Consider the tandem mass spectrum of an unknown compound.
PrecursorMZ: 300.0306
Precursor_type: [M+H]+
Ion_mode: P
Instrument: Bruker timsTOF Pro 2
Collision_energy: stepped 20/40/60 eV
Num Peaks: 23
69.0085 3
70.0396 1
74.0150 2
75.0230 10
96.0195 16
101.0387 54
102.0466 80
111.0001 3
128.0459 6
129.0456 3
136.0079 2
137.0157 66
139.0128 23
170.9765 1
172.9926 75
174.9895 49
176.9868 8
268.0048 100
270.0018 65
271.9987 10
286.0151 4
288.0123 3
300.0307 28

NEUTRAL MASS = 299.0228
PRECURSOR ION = C12H12Cl2N3O2+
FRAGMENTS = 268.0048 C11H8Cl2N3O+; 172.9926 C8H7Cl2+; 137.0157 C8H6Cl+; 128.0459 C4H6N3O2+; 102.0466 C8H6+; 101.0387 C8H5+; 96.0195 C3H2N3O+; 75.0230 C6H3+
NEUTRAL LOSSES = CH4O (methanol) to 268.0048
FORMULA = C12H11Cl2N3O2
RDBE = 8
GROUPS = ester, methoxy, benzene ring, aryl chloride
SMILES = COC(=O)c1ncn(CCc2cc(Cl)cc(Cl)c2)n1
